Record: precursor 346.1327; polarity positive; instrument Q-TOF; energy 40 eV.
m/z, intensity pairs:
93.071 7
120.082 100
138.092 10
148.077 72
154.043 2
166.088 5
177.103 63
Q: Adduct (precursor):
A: [M+H]+
Q: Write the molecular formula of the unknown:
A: C18H20ClN3O2
Q: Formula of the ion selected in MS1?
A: C18H21ClN3O2+
Q: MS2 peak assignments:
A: 177.103 C10H13N2O+; 148.077 C9H10NO+; 120.082 C8H10N+
Q: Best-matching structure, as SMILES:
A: Cc1ccc(NC(=O)CNC(=O)c2ccc(C(C)C)cn2)c(Cl)c1
